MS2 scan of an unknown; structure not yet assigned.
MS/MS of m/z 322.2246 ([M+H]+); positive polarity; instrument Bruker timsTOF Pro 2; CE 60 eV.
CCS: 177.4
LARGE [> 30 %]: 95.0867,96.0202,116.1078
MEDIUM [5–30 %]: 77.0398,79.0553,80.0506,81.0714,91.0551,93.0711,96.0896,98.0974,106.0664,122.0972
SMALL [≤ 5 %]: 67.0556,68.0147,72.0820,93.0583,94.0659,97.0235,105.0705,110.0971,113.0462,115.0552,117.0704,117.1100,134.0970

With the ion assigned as [M+H]+, the free molecule has mass 322.2246 - 1.0073 = 321.2173.
Note: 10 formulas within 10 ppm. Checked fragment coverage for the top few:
C13H28FN5O3 -0.9 ppm, 51%
C14H32N3O3P -2.5 ppm, 47%
C16H27N5O2 +2.6 ppm, 85%
C11H28ClN9 +5.3 ppm, 54%
C21H27N3 -9.9 ppm, 42%
m/z 116.1078: C6H14NO+ (C16H27N5O2); unassigned (C11H28ClN9).
Looks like C16H27N5O2 is the answer: fragments fit, +2.6 ppm, RDBE 6.
Subformula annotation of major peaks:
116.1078 C6H14NO+, loss of C10H14N4O
98.0974 C6H12N+, loss of C10H16N4O2
96.0202 C3H2N3O+, loss of C13H26N2O
95.0867 C7H11+, loss of C9H17N5O2
93.0711 C7H9+, loss of C9H19N5O2
91.0551 C7H7+, loss of C9H21N5O2
80.0506 C5H6N+, loss of C11H22N4O2
79.0553 C6H7+, loss of C10H21N5O2
77.0398 C6H5+, loss of C10H23N5O2
Portions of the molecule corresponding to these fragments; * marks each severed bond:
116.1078 *N1CCOC(C)(C)C1
96.0202 *C(=O)c1c[nH]nn1
95.0867 *CC1(*)CCCCC1
93.0711 *CC1(*)CCCCC1
Taken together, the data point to N-{[1-(2,2-dimethylmorpholin-4-yl)cyclohexyl]methyl}-1H-1,2,3-triazole-4-carboxamide (C16H27N5O2; [nH]1cc(C(=O)NCC2(N3CCOC(C)(C)C3)CCCCC2)nn1).
